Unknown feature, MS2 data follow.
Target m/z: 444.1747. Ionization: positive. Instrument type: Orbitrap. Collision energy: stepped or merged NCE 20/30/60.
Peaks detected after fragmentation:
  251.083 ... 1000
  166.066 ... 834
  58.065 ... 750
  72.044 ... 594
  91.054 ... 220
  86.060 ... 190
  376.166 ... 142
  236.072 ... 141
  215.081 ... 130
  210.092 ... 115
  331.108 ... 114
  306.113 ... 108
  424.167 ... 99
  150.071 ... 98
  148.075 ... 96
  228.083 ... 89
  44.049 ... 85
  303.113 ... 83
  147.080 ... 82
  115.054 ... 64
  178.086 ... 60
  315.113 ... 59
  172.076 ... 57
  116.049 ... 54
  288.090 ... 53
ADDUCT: [M+H]+
FORMULA: C23H23F2N3O4
GROUPS: amide, methoxy, benzene ring
SMILES: COc1cccc(C2(c3noc(C(F)(F)c4ccccc4OCC(=O)N(C)C)n3)CC2)c1
